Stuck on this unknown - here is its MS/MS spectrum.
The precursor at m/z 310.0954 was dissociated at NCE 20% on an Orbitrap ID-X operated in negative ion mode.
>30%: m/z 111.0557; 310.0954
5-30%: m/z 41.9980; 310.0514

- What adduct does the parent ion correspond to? [M-H]-
- Monoisotopic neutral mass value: 311.1037
- Composition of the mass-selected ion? C14H17ClN3O3-
- m/z 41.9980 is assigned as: CNO-
- Is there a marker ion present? 41.9980 = cyanate
- Elemental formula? C14H18ClN3O3
- double_bond_equivalents: 7
- Substructure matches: urea, carbamate, benzene ring, piperazine, aryl chloride
- What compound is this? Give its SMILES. CCOC(=O)N1CCN(C(=O)Nc2cccc(Cl)c2)CC1
